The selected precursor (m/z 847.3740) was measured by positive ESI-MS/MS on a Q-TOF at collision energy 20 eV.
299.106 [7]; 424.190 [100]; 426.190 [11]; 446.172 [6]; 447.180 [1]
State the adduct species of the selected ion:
[2M+H]+
What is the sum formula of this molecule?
C20H29N3O5S
Identify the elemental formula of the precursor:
C40H59N6O10S2+
